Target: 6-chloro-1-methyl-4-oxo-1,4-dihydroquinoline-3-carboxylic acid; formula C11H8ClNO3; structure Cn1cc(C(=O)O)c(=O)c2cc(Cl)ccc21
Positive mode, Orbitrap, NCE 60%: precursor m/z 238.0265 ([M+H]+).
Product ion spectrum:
ms2 <- data.frame(mz = c(164.026, 128.049, 129.057, 192.021, 238.026, 176.026, 146.060, 102.046, 137.015, 119.049, 91.054, 95.049, 101.039),
  intensity = c(100, 74, 48, 46, 25, 21, 20, 16, 14, 9, 7, 7, 4),
  ann = c("C9H7ClN+", "C9H6N+", "C9H7N+", "C10H7ClNO+", "C11H9ClNO3+", "C10H7ClN+", "C9H8NO+", NA, NA, NA, NA, NA, NA))
